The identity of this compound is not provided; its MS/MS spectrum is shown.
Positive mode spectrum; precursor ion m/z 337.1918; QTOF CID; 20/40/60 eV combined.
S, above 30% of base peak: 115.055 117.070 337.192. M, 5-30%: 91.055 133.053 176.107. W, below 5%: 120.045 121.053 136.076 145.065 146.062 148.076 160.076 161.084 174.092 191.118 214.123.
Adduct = [M+H]+
Formula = C21H24N2O2
Smiles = COc1ccccc1N1CCC(NC(=O)C2(c3ccccc3)CC2)C1
